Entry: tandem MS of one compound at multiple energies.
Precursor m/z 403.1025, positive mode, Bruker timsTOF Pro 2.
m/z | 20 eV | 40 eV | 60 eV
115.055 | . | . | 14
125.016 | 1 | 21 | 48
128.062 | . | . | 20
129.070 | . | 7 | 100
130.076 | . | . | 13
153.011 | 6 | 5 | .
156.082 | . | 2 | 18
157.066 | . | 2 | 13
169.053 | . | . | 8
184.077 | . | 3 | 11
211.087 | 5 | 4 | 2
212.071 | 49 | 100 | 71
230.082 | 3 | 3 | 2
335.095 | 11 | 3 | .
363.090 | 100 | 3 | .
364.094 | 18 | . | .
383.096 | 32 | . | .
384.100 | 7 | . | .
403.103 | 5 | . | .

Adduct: [M+H]+
Formula: C21H17ClF2N2O2
Smiles: [nH]1c(C)c(-c2ccccc2)cc(C(=O)NCC(F)(F)c2ccc(Cl)cc2)c1=O
